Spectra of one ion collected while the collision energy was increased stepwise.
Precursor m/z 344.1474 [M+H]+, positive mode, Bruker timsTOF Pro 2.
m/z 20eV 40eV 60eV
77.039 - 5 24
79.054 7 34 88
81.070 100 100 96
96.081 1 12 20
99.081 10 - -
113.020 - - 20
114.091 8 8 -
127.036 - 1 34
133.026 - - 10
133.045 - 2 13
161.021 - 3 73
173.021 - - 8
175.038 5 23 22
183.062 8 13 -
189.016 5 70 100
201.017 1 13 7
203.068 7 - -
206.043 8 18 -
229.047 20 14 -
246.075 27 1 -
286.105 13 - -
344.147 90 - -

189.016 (C8H4F3O2+) becomes the base peak at high energy, while 81.070 (C6H9+) holds that role at low energy.
MS2 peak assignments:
286.105 C14H15F3NO2+; 246.075 C11H11F3NO2+; 229.047 C11H8F3O2+; 206.043 C8H7F3NO2+; 201.017 C9H4F3O2+; 189.016 C8H4F3O2+; 183.062 C10H9F2O+; 175.038 C8H6F3O+
Assigned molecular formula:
C17H20F3NO3
Compound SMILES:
C=CCOc1ccc(C(F)(F)F)cc1C(=O)NC1CCC(O)CC1
